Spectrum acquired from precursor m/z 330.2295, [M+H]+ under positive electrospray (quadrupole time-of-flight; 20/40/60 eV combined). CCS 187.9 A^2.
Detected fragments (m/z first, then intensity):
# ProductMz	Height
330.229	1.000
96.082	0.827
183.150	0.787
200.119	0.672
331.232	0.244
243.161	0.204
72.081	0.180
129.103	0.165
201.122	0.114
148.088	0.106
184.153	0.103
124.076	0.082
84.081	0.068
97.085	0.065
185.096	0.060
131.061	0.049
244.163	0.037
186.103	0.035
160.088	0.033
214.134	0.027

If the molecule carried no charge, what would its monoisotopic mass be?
329.2216
What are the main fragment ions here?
200.119 C12H14N3+, 183.150 C10H19N2O+, 96.082 C6H10N+
Ion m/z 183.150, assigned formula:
C10H19N2O+
Class-specific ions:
84.081 = tetrahydropyridinium (piperidine type)
Predicted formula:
C18H27N5O
What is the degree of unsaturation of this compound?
8
Structure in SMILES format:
CCCNC(=O)CN1CCC(Nc2nc(C)cc(C)c2C#N)CC1
